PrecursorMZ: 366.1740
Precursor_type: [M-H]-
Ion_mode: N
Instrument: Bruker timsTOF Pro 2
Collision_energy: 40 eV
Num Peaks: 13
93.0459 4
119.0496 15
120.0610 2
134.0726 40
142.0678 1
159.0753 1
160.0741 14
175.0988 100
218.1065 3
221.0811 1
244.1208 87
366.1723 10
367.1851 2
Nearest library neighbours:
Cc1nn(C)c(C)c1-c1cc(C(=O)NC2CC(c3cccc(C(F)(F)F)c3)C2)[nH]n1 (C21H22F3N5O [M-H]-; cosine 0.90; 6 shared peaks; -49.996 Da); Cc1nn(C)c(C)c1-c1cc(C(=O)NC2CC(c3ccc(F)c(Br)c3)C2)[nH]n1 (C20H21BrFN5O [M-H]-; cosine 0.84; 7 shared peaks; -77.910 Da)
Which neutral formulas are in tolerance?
C17H31F2NOS2 (-0.6 ppm), C11H25N7O7 (-0.7 ppm), C20H22FN5O (+1.2 ppm), C17H32ClFNO2P (-8.3 ppm); 49 CHNOPSFCl formulas within 10 ppm
Which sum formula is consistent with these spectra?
C20H22FN5O
Annotate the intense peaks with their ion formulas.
244.1208 C12H14N5O-; 218.1065 C10H12N5O-; 175.0988 C9H11N4-; 134.0726 C7H8N3-; 93.0459 C5H5N2-
What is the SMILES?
Cc1nn(C)c(C)c1-c1cc(C(=O)NC2CC(c3ccccc3F)C2)[nH]n1
